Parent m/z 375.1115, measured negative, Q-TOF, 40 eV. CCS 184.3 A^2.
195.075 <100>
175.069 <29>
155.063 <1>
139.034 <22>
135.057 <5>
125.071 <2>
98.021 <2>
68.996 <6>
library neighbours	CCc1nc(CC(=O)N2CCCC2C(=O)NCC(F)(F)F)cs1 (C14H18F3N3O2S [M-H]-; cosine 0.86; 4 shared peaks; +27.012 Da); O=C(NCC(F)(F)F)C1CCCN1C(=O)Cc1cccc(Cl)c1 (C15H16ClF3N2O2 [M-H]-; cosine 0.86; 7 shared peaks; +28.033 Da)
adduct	[M-H]-
formula	C15H19F3N4O2S
rdbe	7
smiles	Cc1cc(C)nc(SCC(=O)N2CCCC2C(=O)NCC(F)(F)F)n1
